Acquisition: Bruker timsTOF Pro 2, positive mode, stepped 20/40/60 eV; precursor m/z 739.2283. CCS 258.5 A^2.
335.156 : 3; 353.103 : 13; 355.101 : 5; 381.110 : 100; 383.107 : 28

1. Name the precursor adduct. [2M+Na]+
2. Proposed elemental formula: C18H19ClN4O2
